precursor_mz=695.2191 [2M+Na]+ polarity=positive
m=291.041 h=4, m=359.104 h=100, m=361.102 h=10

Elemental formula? C16H20N2O4S
Total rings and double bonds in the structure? 8
Instrument: Bruker timsTOF Pro 2
Collision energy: 20/40/60 eV combined
Collision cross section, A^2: 252.6
